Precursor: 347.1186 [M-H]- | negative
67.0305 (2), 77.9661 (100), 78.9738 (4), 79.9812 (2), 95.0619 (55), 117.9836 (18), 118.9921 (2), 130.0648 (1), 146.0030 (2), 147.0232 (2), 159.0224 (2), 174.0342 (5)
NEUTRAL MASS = 348.1256
FORMULA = C16H20N4O3S
FRAGMENTS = 174.0342 C5H8N3O2S-, 95.0619 C5H7N2-, 78.9738 HNO2S-, 77.9661 NO2S-
GROUPS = alcohol, sulfonamide, benzene ring, indole, pyrazole
SMILES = CCn1cc(S(=O)(=O)NC(CO)Cc2c[nH]c3ccccc23)cn1
INSTRUMENT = Bruker timsTOF Pro 2
COLLISION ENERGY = 60 eV
CCS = 171.5
